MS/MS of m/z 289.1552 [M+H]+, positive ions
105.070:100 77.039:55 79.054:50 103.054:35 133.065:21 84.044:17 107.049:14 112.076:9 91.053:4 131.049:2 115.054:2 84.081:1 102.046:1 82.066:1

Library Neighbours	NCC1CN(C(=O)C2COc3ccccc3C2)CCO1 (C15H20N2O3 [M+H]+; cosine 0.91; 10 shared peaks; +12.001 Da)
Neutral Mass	288.1474
Formula	C16H20N2O3
Precursor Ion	C16H21N2O3+
Diagnostic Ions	91.053 = benzyl/tropylium; 77.039 = phenyl
Smiles	CCN1CC(C(=O)NC2COc3ccccc3C2)CC1=O
Instrument	Bruker timsTOF Pro 2
Collision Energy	60 eV
Ccs	163.2
